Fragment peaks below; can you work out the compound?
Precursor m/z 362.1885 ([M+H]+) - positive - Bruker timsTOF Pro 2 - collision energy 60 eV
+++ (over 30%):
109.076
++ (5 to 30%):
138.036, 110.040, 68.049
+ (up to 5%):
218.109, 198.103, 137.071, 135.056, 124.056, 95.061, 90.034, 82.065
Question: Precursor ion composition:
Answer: C19H25FN3O3+
Question: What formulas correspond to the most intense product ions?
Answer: 138.036 C7H5FNO+; 135.056 C7H7N2O+; 110.040 C6H5FN+; 109.076 C6H9N2+
Question: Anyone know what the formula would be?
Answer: C19H24FN3O3
Question: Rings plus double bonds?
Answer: 9
Question: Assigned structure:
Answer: COC(=O)c1ccc(F)c(NC(=O)Cc2c(C)nn(CC(C)C)c2C)c1
